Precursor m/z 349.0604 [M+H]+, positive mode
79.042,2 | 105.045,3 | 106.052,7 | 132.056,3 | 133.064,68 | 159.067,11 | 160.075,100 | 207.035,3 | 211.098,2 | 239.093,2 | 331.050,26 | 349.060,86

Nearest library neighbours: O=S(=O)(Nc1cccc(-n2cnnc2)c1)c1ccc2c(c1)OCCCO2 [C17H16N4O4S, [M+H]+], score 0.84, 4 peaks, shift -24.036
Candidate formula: C14H12N4O5S
Key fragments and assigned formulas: 331.050 C14H11N4O4S+; 159.067 C8H7N4+
Parent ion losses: H2O (water) to 331.050
Annotated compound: 5-methyl-4-{[4-(4H-1,2,4-triazol-3-yl)phenyl]sulfamoyl}furan-2-carboxylic acid
Structure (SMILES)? Cc1oc(C(=O)O)cc1S(=O)(=O)Nc1ccc(-c2nnc[nH]2)cc1
Which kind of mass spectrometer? Bruker timsTOF Pro 2
CE: 20/40/60 eV combined
CCS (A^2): 174.1
